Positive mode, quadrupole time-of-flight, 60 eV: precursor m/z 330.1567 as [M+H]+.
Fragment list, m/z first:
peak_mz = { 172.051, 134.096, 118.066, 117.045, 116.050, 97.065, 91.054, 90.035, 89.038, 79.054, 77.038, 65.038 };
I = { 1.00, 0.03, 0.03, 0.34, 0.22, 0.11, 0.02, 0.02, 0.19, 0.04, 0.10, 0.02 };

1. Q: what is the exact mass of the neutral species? 329.1488
2. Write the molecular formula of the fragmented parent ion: C16H20N5O3+
3. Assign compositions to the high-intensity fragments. 172.051 C9H6N3O+; 117.045 C7H5N2+; 89.038 C7H5+
4. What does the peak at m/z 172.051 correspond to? C9H6N3O+
5. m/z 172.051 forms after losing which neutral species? C7H14N2O2
6. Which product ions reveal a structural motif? 77.038 = phenyl
7. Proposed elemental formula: C16H19N5O3
8. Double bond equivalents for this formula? 10
9. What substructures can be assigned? amide, benzene ring
10. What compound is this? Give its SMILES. NC(=O)C1(CNC(=O)c2cnn(-c3ccccc3)n2)CCOCC1
